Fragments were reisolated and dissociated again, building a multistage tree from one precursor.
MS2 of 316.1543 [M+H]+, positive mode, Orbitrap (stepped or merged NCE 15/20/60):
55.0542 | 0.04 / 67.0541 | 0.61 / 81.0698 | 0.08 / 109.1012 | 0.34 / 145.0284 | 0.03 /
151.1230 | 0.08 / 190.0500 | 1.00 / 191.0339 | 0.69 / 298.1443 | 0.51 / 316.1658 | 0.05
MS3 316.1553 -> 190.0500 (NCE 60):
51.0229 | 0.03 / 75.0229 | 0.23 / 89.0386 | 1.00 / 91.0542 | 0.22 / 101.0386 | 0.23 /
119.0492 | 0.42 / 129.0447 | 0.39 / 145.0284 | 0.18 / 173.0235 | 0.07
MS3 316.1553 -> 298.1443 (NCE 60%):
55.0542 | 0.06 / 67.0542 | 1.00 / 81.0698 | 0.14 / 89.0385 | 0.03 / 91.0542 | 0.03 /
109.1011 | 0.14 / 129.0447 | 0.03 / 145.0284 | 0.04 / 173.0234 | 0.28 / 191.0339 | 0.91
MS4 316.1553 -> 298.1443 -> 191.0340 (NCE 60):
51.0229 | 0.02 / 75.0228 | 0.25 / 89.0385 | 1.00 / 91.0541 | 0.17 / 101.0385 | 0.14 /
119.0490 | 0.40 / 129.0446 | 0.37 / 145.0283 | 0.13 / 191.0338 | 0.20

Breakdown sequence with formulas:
C18H22NO4+ -(C8H14O)-> C10H8NO3+
C18H22NO4+ -(H2O)-> C18H20NO3+
1. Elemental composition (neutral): C18H21NO4
2. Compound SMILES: O=C(NCC1(O)CCCCCC1)c1cc2ccccc2oc1=O
